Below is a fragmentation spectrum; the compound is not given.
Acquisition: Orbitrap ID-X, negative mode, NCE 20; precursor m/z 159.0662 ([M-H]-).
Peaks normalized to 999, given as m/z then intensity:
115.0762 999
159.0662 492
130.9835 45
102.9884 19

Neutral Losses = CO2 (carbon dioxide) to 115.0762
Formula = C7H12O4
Name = 3,3-DIMETHYLGLUTARIC ACID
Smiles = CC(C)(CC(=O)O)CC(=O)O
